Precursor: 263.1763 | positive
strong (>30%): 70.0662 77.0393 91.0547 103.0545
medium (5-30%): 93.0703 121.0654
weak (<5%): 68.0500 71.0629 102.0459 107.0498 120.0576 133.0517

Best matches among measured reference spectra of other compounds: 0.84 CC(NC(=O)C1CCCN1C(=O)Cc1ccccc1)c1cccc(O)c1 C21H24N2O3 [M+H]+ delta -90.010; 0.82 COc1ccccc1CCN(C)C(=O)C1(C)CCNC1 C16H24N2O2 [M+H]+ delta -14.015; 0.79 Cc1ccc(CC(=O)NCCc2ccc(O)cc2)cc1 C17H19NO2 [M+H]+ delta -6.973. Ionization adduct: [M+H]+. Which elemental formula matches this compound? C15H22N2O2. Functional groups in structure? amide, secondary amine, benzene ring, pyrrolidine. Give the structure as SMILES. CCOc1cccc(CCNC(=O)C2CCCN2)c1. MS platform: Bruker timsTOF Pro 2. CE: 60 eV.
